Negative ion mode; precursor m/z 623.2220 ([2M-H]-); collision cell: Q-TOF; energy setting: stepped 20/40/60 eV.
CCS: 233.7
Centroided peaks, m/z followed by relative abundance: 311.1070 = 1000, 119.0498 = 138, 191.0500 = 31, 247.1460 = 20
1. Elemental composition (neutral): C14H20N2O4S
2. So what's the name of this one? 2-(1,1-dioxo-1lambda6,2-thiazolidin-2-yl)-N-[1-(3-hydroxyphenyl)ethyl]-N-methylacetamide
3. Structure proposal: CC(c1cccc(O)c1)N(C)C(=O)CN1CCCS1(=O)=O
